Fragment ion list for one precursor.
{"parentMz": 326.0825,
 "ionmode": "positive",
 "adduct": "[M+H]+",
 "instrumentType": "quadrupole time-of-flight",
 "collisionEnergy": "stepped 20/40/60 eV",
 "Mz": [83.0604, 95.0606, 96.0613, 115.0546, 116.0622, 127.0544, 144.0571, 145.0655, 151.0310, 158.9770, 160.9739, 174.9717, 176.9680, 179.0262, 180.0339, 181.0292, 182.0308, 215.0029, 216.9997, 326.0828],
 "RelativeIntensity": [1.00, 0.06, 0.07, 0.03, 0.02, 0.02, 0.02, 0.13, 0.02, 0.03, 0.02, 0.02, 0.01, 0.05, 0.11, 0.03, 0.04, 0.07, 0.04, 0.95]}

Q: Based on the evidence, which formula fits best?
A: C15H17Cl2N3O
Q: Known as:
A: 8,9-dichloro-N-[(1-methyl-1H-imidazol-5-yl)methyl]-2,3,4,5-tetrahydro-1-benzoxepin-5-amine
Q: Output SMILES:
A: c1ncc(CNC2CCCOc3c2ccc(Cl)c3Cl)n1C
